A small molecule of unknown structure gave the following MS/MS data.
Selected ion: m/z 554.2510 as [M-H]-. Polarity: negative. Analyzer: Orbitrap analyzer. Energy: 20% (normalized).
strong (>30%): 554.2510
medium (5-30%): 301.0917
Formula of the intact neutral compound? C32H36F3NO4. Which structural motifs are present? carboxylic acid; amide; benzene ring; trifluoromethyl. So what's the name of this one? Adomeglivant. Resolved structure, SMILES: Cc1cc(OC(CCC(F)(F)F)c2ccc(C(=O)NCCC(=O)O)cc2)cc(C)c1-c1ccc(C(C)(C)C)cc1.
